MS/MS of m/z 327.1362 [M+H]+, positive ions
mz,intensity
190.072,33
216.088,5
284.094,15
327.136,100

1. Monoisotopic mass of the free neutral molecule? 326.1291
2. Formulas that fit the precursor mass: C16H15FN6O (-0.7 ppm), C13H24FO6P (-1.6 ppm), C11H15F5N6 (+3.3 ppm); 28 CHNOPSFCl formulas within 5 ppm
3. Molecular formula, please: C16H15FN6O
4. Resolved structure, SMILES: O=C(c1nc2ncccn2n1)N1CCN(c2ccc(F)cc2)CC1
5. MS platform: Orbitrap ID-X
6. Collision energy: NCE 20%
